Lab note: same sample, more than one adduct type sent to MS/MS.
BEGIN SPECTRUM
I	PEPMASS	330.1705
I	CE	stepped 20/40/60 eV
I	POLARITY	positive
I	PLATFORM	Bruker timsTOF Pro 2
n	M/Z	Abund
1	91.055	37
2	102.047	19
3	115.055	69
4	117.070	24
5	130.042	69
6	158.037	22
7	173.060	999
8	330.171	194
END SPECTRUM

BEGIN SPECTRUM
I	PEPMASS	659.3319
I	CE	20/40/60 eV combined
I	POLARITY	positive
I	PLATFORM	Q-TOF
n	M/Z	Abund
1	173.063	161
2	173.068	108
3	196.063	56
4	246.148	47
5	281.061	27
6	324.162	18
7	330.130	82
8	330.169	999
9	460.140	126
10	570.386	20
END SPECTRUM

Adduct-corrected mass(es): 329.1632 from 330.1705 as [M+H]+, 329.1623 from 659.3319 as [2M+H]+.
Formula	C19H23NO4
Fragments	from the [M+H]+ precursor, 173.060 C11H9O2+; 130.042 C9H6O+; 115.055 C9H7+; 91.055 C7H7+
Name	methyl 2-[1-(5-ethyl-1-benzofuran-3-carbonyl)piperidin-4-yl]acetate
Smiles	CCc1ccc2occ(C(=O)N3CCC(CC(=O)OC)CC3)c2c1
